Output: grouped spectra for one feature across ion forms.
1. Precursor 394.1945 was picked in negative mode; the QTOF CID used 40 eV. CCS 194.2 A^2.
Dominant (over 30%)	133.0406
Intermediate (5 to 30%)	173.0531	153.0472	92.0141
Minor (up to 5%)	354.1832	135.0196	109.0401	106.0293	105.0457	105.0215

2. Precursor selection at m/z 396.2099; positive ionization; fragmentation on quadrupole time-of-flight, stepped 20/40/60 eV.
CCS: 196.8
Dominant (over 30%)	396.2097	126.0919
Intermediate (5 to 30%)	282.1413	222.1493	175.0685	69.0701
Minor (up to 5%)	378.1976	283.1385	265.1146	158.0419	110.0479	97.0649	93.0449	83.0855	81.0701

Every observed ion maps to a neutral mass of 395.2018 from 394.1945 as [M-H]-; 395.2026 from 396.2099 as [M+H]+.
1. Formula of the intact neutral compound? C20H27F2N3O3
2. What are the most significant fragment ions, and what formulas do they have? from the [M-H]- precursor, 173.0531 C7H7F2N2O-, 153.0472 C7H6FN2O-, 133.0406 C7H5N2O-, 109.0401 C5H5N2O-, 92.0141 C5H2NO-
3. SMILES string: O=C(Nc1cccc(OCC(F)F)n1)C1CCC(NC(=O)C2CCCC2)CC1
